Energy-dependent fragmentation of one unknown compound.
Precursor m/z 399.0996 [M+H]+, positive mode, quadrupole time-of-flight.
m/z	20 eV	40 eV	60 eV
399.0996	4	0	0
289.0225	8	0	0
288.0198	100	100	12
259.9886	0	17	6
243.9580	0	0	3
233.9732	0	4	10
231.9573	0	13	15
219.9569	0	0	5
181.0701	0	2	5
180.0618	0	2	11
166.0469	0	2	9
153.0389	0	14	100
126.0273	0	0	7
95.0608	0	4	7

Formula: C17H21BrF2N4
Smiles: Cn1nccc1CNCc1c(Br)cc(F)c(F)c1N1CCCCC1
